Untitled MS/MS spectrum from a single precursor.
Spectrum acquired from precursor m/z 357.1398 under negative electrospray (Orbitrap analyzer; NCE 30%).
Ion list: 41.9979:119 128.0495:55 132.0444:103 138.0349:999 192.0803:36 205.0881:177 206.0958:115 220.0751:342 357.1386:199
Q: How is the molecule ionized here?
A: [M-H]-
Q: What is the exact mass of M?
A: 358.1481
Q: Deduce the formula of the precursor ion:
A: C23H18FN2O-
Q: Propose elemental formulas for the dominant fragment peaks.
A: 220.0751 C15H10NO-, 205.0881 C15H11N-, 41.9979 CNO-
Q: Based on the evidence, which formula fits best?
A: C23H19FN2O
Q: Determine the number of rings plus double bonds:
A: 15
Q: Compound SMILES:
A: c1cccc2c(C(CNC(=O)c3ccc(F)cc3)c3ccccc3)c[nH]c12
Q: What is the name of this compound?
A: 4-fluoro-N-[2-(1H-indol-3-yl)-2-phenylethyl]benzamide
